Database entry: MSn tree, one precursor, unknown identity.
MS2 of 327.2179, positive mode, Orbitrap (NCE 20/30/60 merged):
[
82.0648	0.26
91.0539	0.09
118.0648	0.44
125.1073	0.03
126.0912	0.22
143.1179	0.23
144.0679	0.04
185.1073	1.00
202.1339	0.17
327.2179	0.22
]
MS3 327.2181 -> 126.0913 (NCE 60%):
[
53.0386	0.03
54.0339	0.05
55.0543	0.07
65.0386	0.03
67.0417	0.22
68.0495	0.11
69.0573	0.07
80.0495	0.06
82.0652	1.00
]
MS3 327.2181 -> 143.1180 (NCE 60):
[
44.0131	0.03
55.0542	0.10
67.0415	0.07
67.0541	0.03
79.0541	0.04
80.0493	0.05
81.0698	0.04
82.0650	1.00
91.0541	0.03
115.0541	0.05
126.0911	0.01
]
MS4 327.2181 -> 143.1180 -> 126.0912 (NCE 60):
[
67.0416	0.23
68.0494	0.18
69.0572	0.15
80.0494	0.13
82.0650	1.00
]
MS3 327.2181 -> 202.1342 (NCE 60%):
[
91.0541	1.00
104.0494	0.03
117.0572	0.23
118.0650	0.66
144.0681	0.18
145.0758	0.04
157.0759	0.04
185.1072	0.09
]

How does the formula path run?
C19H27N4O+ -(C12H15N3)-> C7H12NO+
C19H27N4O+ -(C12H12N2)-> C7H15N2O+ -(H3N)-> C7H12NO+
C19H27N4O+ -(C7H11NO)-> C12H16N3+
{"adduct": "[M+H]+", "formula": "C19H26N4O", "smiles": "CCC(NC(=O)CCC1CCNC1)c1ncc(-c2ccccc2)[nH]1"}
